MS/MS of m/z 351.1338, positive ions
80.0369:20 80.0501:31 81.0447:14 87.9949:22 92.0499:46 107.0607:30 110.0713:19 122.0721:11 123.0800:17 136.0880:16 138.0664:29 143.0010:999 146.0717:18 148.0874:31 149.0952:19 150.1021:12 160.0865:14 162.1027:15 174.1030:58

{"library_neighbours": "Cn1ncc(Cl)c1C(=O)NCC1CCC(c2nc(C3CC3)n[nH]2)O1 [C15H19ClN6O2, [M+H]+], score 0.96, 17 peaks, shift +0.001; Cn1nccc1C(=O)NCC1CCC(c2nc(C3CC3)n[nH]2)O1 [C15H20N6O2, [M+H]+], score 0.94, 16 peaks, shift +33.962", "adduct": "[M+H]+", "candidate_formulas": "C20H18N2O4 (-0.4 ppm), C15H19ClN6O2 (+2.1 ppm), C21H14N6 (-4.2 ppm), C12H19FN4O7 (+7.8 ppm); 87 CHNOPSFCl formulas within 10 ppm", "formula": "C15H19ClN6O2", "smiles": "Cn1cc(Cl)c(C(=O)NCC2CCC(c3nc(C4CC4)n[nH]3)O2)n1", "instrument": "Bruker timsTOF Pro 2", "collision_energy": "60 eV", "ccs": "179.8"}
